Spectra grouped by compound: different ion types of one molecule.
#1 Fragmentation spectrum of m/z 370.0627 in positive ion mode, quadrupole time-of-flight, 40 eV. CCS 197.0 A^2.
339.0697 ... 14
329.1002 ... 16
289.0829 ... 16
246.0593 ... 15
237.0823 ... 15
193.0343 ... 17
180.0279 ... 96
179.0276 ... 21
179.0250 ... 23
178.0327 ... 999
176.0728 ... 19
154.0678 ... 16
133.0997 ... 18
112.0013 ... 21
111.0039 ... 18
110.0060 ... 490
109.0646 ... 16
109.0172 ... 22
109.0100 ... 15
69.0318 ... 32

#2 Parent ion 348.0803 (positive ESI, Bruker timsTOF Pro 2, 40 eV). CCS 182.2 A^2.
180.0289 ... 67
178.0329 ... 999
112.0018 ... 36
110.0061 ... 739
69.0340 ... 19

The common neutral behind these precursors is 347.0735 from 370.0627 as [M+Na]+, 347.0730 from 348.0803 as [M+H]+.
Chemical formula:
C19H13N3O2S
For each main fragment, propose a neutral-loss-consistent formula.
from the [M+H]+ precursor, 178.0329 C9H8NOS+
Inferred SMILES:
Cc1oc(-c2cccs2)nc1Cn1cc(C#N)c(=O)c2ccccc21
